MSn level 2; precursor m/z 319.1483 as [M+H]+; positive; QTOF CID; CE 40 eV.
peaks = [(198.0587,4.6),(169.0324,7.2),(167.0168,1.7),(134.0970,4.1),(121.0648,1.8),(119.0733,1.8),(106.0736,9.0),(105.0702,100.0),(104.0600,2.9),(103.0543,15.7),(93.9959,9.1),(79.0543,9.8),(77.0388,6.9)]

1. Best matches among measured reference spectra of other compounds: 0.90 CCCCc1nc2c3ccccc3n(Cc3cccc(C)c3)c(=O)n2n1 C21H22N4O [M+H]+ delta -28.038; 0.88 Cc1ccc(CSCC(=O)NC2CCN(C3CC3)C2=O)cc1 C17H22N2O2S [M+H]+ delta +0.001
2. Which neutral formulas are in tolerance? C17H22N2O2S (+2.6 ppm), C22H19FO (-3.0 ppm), C18H23O3P (+8.0 ppm), C14H26N2O2S2 (-8.0 ppm); 46 CHNOPSFCl formulas within 10 ppm
3. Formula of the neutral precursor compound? C17H22N2O2S
4. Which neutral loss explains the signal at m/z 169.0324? C9H14N2
5. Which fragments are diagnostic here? 77.0388 = phenyl
6. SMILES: c1ccc(C(C)NCc2cccc(C)c2)cc1S(=O)(=O)NC
